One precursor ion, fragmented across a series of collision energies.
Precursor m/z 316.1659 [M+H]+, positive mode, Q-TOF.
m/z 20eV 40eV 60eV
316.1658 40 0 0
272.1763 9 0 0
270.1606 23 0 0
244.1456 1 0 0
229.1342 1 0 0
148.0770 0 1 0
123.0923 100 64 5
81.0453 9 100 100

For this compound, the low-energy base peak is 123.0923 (C7H11N2+) and the high-energy base peak is 81.0453 (C4H5N2+).
Q: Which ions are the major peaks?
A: 270.1606 C16H20N3O+; 123.0923 C7H11N2+; 81.0453 C4H5N2+
Q: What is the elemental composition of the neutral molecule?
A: C17H21N3O3
Q: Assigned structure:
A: CC(C)n1ccc(CN2CCOc3ccccc3C2C(=O)O)n1
